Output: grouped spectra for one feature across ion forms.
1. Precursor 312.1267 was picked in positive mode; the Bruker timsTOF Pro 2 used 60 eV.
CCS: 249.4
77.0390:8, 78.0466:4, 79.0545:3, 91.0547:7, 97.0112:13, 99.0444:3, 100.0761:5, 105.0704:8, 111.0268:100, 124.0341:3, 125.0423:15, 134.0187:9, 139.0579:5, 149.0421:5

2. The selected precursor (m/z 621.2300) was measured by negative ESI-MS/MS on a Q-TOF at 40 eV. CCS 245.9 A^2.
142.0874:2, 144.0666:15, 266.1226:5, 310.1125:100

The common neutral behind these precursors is 311.1194 from 312.1267 as [M+H]+, 311.1186 from 621.2300 as [2M-H]-.
FORMULA	C15H21NO4S
FRAGMENTS	from the [M+H]+ precursor, 134.0187 C8H6S+, 125.0423 C7H9S+, 111.0268 C6H7S+, 97.0112 C5H5S+, 77.0390 C6H5+
SMILES	Cc1ccc(CCCC(=O)NC2(C(=O)O)CCOCC2)s1
NAME	4-[4-(5-methylthiophen-2-yl)butanamido]oxane-4-carboxylic acid
